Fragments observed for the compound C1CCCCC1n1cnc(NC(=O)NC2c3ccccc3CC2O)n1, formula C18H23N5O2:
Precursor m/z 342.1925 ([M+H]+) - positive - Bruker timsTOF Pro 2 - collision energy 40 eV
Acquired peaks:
77.039: 3
79.055: 4
83.086: 3
85.051: 27
91.055: 5
103.055: 4
105.070: 23
111.030: 100
115.055: 8
128.057: 80
132.081: 3
133.065: 88
193.109: 3
210.135: 9
